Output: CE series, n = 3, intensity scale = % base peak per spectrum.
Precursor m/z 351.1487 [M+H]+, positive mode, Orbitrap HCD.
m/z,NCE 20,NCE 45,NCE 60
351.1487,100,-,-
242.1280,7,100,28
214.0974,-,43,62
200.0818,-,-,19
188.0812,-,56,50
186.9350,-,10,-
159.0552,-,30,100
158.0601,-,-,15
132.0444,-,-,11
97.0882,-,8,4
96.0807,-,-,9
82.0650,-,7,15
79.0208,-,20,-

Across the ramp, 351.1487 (C16H23N4O3S+) is the base peak at the low end and 159.0552 (C9H7N2O+) at the high end.
{"fragments": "242.1280 C14H16N3O+; 214.0974 C12H12N3O+; 200.0818 C11H10N3O+; 188.0812 C10H10N3O+; 159.0552 C9H7N2O+; 82.0650 C5H8N+", "formula": "C16H22N4O3S", "smiles": "CN(C1CCCN(c2nc3ccccc3c(=O)n2C)C1)S(C)(=O)=O", "name": "N-methyl-N-[1-(3-methyl-4-oxo-3,4-dihydroquinazolin-2-yl)piperidin-3-yl]methanesulfonamide"}
